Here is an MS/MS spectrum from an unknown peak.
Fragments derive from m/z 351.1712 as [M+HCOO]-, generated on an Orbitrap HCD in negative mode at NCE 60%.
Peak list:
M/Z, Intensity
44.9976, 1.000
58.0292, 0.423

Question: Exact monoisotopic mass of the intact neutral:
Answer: 306.1732
Question: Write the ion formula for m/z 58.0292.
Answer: C2H4NO-
Question: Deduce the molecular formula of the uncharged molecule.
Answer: C20H22N2O
Question: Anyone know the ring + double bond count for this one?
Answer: 11
Question: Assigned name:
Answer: N-[(2-methyl-1H-indol-5-yl)methyl]-4-phenylbutanamide
Question: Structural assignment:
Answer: Cc1cc2cc(CNC(=O)CCCc3ccccc3)ccc2[nH]1
